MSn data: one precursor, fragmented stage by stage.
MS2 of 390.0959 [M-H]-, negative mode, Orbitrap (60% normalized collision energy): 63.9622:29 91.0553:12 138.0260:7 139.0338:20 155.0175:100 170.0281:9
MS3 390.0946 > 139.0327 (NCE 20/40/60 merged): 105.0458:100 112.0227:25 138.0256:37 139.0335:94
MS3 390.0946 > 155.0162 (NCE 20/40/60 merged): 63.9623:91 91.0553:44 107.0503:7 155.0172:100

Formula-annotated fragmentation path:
C18H20N3O3S2- -(C12H13NO3S)-> C6H7N2S-
C18H20N3O3S2- -(C11H13N3OS)-> C7H7O2S-
Write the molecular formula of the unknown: C18H21N3O3S2. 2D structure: Cc1ccc(S(=O)(=O)N2CCCC2C(=O)Nc2nc3c(s2)CCC3)cc1.
